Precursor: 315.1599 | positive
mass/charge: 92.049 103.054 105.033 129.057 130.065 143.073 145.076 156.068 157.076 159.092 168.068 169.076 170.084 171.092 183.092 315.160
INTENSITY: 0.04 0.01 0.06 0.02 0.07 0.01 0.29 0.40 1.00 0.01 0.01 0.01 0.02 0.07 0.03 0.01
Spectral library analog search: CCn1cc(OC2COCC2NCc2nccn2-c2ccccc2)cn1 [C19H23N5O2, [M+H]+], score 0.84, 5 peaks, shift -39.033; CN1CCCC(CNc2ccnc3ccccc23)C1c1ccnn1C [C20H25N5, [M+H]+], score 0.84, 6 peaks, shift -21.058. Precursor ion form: [M+H]+. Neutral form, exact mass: 314.1531. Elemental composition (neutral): C20H18N4. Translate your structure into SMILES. Cc1nc2ccccc2n1C1CN(c2ccnc3ccccc23)C1. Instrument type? Orbitrap ID-X. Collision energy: 60% (normalized).
